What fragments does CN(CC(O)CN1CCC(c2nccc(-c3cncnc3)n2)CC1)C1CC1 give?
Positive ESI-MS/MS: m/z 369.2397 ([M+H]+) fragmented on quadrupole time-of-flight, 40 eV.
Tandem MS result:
# +++ [30-100%]
211.0988 [C12H11N4+], 254.1408 [C14H16N5+], 298.1671 [C16H20N5O+]
# ++ [5-30%]
84.0818 [C5H10N+], 86.0975 [C5H12N+], 128.1081 [C7H14NO+], 130.1236 [C7H16NO+], 225.1144 [C13H13N4+], 284.1515 [C15H18N5O+]
# + [0-5%]
197.0827 [C11H9N4+], 226.1134, 252.1251 [C14H14N5+]
